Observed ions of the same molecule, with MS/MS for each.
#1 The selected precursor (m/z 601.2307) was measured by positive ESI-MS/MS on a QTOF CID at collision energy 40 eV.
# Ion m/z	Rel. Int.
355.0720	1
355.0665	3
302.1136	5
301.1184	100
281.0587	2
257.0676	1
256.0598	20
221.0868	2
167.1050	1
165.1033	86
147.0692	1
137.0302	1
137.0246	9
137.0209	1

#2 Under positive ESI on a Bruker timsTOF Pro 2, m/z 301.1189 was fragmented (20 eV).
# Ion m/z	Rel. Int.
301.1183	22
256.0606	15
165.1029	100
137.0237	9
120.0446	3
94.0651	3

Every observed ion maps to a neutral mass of 300.1117 from 601.2307 as [2M+H]+; 300.1116 from 301.1189 as [M+H]+.
What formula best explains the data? C16H16N2O4. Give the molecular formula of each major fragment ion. from the [M+H]+ precursor, 256.0606 C14H10NO4+; 165.1029 C9H13N2O+; 137.0237 C7H5O3+; 120.0446 C7H6NO+. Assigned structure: CCNC(=O)c1cccc(NC(=O)c2c(O)cccc2O)c1.
